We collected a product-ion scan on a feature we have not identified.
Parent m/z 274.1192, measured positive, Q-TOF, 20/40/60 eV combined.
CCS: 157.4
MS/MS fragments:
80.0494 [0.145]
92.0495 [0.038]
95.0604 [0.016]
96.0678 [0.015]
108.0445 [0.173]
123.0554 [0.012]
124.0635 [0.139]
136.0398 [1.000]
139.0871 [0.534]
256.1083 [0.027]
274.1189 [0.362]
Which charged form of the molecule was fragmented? [M+H]+
Report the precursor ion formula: C14H16N3O3+
Fragment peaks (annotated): 139.0871 C7H11N2O+, 136.0398 C7H6NO2+, 124.0635 C6H8N2O+, 108.0445 C6H6NO+, 80.0494 C5H6N+
The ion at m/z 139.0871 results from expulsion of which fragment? C7H5NO2
Top-ranked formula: C14H15N3O3
Assigned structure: COc1ccc(C)nc1NC(=O)c1ccc(C)[nH]c1=O
